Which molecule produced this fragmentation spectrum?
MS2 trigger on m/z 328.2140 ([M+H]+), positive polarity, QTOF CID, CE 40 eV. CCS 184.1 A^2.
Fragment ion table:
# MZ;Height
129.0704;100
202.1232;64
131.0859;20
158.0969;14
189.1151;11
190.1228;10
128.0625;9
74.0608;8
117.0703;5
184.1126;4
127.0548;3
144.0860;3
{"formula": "C18H25N5O", "smiles": "CC(C)(C)n1nnnc1CN1CCOC2(CCc3ccccc32)C1"}
